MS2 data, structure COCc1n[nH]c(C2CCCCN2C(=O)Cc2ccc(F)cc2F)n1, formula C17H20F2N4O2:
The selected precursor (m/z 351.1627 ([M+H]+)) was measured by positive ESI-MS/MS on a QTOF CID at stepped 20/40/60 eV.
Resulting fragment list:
strong (>30%): 351.1636 197.1406 127.0366 114.0673 84.0815
medium (5-30%): 319.1372 291.1316 238.1047 165.1147 148.0883 82.0409
weak (<5%): 137.1086
Collision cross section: 179.4
